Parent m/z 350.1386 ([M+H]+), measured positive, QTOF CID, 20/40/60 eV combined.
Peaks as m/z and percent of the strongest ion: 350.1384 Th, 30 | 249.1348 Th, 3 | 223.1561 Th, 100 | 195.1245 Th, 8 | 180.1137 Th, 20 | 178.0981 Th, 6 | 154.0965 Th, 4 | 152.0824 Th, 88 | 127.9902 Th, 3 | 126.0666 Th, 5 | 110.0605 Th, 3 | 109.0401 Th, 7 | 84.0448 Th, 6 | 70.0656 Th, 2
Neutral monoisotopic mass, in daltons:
349.1306
Assign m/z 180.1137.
C9H14N3O+
Which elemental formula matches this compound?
C16H20ClN5O2
Which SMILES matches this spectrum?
C1CN(C(=O)c2cc(Cl)c[nH]2)CCN1c1nc(C)cc(OCC)n1
